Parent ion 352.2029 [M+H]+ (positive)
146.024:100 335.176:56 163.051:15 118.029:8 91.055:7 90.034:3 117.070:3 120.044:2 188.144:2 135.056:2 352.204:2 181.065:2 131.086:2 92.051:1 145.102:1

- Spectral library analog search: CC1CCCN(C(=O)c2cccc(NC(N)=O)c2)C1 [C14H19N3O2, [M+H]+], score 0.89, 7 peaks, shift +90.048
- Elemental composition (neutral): C21H25N3O2
- Annotate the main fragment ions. 335.176 C21H23N2O2+; 163.051 C8H7N2O2+; 146.024 C8H4NO2+; 118.029 C7H4NO+; 91.055 C7H7+
- Structure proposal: NC(=O)Nc1cccc(C(=O)N2CCC(CCc3ccccc3)CC2)c1
- Instrument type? Bruker timsTOF Pro 2
- Energy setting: 40 eV
- CCS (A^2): 191.2
